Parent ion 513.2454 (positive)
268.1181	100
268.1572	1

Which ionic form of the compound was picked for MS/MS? [2M+Na]+
What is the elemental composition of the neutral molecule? C12H15N5O
IHD? 8
Instrument: Bruker timsTOF Pro 2
CE: 20 eV
Collision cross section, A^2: 246.9
